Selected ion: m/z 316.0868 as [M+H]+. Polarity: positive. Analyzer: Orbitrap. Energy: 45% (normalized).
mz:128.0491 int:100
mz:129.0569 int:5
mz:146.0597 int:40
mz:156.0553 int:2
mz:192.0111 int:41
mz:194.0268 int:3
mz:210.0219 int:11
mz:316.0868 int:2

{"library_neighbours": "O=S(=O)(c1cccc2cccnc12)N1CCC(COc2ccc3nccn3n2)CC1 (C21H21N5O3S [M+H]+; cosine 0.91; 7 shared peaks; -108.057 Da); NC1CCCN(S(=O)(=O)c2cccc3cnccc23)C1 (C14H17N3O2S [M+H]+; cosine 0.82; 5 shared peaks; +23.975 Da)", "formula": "C14H13N5O2S", "precursor_ion": "C14H14N5O2S+", "smiles": "S(=O)(=O)(c1cccc2cccnc12)N1CC(n2nccn2)C1"}
